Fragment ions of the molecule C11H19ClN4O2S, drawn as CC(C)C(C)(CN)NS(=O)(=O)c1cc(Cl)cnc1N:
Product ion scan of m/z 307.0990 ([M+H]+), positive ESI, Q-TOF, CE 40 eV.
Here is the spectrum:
83.085 , 5 / 92.038 , 4 / 99.995 , 8 / 100.113 , 40 / 127.006 , 100 / 143.001 , 6 / 190.969 , 25 / 207.995 , 15
